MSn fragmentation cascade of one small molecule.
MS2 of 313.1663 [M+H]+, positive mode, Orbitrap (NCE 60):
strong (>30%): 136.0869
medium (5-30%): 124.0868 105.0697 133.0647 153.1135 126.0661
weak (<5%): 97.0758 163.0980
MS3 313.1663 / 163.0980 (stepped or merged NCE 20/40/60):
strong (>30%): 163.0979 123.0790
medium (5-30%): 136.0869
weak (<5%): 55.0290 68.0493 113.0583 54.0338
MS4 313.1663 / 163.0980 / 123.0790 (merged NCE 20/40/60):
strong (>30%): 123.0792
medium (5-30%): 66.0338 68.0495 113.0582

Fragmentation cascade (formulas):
C17H21N4O2+, minus C9H10O2 gives C8H11N4+, minus C2H2N gives C6H9N3+
1. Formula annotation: C17H20N4O2
2. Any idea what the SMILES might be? O=C(NCCc1nnc2n1CCC2)C1CCOc2ccccc21
